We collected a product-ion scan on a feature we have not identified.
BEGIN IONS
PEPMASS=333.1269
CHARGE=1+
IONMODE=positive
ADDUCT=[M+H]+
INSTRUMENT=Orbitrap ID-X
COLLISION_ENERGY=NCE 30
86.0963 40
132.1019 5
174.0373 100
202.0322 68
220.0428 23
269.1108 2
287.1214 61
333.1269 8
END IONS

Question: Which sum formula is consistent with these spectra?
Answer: C17H20N2O3S
Question: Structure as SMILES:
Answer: CC(C)CC(NC(=O)Cc1csc(-c2ccccc2)n1)C(=O)O
